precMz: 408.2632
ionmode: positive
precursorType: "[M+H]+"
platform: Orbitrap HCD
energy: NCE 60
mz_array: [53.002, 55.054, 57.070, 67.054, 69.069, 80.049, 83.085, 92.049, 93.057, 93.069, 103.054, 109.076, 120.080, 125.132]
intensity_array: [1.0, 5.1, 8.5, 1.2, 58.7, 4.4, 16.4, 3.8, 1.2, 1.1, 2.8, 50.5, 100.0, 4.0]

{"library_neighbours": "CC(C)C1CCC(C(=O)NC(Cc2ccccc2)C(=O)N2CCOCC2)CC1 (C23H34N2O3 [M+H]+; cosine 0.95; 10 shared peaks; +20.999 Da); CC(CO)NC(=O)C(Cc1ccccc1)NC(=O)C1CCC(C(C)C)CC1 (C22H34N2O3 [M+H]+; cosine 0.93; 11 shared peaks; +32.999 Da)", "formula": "C25H33N3O2", "fragments": "120.080 C8H10N+, 109.076 C6H9N2+, 69.069 C5H9+", "diagnostic_ions": "120.080 = phenylalanine immonium, 57.070 = butyl cation", "class": "Organic acids and derivatives / Carboxylic acids and derivatives", "smiles": "CC(C)C1CCC(C(=O)NC(Cc2ccccc2)C(=O)NCc2cccnc2)CC1"}
